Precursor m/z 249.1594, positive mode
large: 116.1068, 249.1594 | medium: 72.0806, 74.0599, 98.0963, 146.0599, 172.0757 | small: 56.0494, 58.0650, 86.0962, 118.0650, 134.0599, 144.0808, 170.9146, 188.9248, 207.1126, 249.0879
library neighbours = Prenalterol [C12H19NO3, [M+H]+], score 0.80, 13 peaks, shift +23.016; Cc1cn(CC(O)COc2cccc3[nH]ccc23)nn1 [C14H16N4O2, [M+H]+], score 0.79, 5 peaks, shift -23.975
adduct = [M+H]+
candidate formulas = C14H20N2O2 (-1.4 ppm), C9H21ClN6 (+2.0 ppm), C7H20N8S (-4.2 ppm); 4 CHNOPSFCl formulas within 5 ppm
formula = C14H20N2O2
fragments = 172.0757 C11H10NO+, 146.0599 C9H8NO+, 116.1068 C6H14NO+
class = Indoles and derivatives / Indoles
groups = alcohol; secondary amine; benzene ring; indole
smiles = CC(C)NCC(O)COc1cccc2[nH]ccc12
name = pindolol
instrument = Orbitrap ID-X
collision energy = NCE 20%
